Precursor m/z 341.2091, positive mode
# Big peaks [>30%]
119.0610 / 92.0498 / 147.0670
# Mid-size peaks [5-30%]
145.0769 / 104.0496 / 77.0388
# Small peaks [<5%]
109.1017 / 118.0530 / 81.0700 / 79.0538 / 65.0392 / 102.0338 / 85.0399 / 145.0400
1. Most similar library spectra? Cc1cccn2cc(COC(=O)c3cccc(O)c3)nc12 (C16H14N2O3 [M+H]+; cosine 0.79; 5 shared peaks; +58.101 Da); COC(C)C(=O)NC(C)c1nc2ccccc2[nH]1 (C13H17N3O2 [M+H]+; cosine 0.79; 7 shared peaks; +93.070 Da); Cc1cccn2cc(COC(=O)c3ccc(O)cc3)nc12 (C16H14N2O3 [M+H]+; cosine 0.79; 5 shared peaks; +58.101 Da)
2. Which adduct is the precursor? [M+H]+
3. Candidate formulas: C15H25FN6O2 (-1.4 ppm), C18H24N6O (+2.0 ppm), C17H31F3OS (-8.7 ppm), C11H29N6O4P (+8.9 ppm); 34 CHNOPSFCl formulas within 10 ppm
4. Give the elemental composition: C18H24N6O
5. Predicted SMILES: CC(NC(=O)NCCC1=CCCCC1)c1nnnn1-c1ccccc1
6. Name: 1-[2-(cyclohex-1-en-1-yl)ethyl]-3-[1-(1-phenyl-1H-1,2,3,4-tetrazol-5-yl)ethyl]urea
7. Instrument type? Bruker timsTOF Pro 2
8. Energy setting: 60 eV
9. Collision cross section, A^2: 187.1
